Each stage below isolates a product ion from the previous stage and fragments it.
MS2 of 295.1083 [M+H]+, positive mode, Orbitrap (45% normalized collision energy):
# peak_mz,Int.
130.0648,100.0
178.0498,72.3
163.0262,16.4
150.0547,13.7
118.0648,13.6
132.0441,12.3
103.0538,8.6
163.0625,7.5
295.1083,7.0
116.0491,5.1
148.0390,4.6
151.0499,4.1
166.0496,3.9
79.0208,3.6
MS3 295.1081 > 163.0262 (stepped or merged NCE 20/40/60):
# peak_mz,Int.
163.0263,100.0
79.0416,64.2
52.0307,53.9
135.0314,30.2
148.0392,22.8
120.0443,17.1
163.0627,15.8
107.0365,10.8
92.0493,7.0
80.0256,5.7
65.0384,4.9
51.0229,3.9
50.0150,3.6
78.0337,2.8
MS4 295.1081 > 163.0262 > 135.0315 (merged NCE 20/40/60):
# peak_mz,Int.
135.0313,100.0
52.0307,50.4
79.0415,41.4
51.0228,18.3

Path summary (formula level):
C17H15N2O3+ -(C9H10N)-> C8H5NO3+ -(CO)-> C7H5NO2+
{"formula": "C17H14N2O3", "smiles": "COc1cc2c(cc1O)N=CC1Cc3ccccc3N1C2=O"}
